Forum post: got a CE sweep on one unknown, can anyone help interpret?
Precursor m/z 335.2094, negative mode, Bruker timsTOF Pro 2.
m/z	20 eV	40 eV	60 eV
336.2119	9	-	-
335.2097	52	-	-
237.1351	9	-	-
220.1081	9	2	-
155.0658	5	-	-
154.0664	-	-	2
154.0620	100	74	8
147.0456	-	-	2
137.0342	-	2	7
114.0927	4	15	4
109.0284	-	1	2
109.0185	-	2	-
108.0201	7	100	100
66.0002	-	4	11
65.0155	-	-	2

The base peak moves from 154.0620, C6H8N3O2-, at the lowest energy to 108.0201, C4H2N3O-, at the highest.
Q: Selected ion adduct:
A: [M-H]-
Q: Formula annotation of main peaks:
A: 154.0620 C6H8N3O2-; 114.0927 C6H12NO-; 108.0201 C4H2N3O-
Q: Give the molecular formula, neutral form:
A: C17H28N4O3
Q: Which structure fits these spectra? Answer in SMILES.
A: CCOC(=O)c1cnn(C2CCN(C(=O)CCC(C)C)CC2)c1N
